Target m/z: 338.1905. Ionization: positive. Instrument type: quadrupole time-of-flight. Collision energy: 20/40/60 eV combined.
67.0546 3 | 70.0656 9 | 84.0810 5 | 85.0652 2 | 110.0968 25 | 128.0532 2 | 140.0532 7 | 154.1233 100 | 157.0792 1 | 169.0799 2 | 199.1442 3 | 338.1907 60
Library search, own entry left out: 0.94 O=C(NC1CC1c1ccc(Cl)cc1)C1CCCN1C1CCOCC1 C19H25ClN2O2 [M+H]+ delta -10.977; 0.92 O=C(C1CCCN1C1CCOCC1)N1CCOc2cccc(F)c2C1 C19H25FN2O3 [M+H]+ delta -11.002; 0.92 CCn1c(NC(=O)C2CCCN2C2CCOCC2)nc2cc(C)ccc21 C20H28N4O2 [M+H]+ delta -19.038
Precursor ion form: [M+H]+
Top-ranked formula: C17H27N3O2S
Note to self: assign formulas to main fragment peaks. 154.1233 C9H16NO+, 140.0532 C7H10NS+, 110.0968 C7H12N+, 84.0810 C5H10N+, 70.0656 C4H8N+
Structure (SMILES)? CCc1cnc(CCNC(=O)C2CCCN2C2CCOCC2)s1
